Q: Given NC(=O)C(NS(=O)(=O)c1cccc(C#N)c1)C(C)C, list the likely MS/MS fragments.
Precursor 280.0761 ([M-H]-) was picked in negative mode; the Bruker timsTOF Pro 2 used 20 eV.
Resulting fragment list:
strong (>30%): 216.1142 280.0761
medium (5-30%): 117.0462 165.9968 181.0079
weak (<5%): 102.0350 237.0226
Ion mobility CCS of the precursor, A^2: 159.9
